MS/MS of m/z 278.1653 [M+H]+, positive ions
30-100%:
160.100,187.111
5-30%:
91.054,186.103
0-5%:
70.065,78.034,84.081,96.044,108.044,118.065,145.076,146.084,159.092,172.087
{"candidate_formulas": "C18H19N3 (+0.5 ppm), C10H20F5N3 (+1.0 ppm), C8H17F2N9 (+1.9 ppm), C10H23N5O2S (+2.8 ppm), C15H20FN3O (-3.7 ppm)", "formula": "C18H19N3", "fragments": "187.111 C11H13N3+, 186.103 C11H12N3+, 172.087 C10H10N3+, 159.092 C10H11N2+, 91.054 C7H7+", "rdbe": "11", "smiles": "Cc1nc(-c2cccc(NCc3ccccc3)c2)[nH]c1C", "instrument": "Orbitrap ID-X", "collision_energy": "NCE 60"}
